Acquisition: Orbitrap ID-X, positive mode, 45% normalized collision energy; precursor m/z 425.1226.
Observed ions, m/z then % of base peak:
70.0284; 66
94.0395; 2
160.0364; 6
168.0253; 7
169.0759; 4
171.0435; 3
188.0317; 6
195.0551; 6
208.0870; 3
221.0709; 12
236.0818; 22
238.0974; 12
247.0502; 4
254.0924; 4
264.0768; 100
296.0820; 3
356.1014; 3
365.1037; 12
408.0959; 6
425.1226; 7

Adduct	[M+H]+
Formula	C22H15F3N4O2
Smiles	Nc1nccc(Oc2ccc3c(C(=O)Nc4cccc(C(F)(F)F)c4)cccc3c2)n1
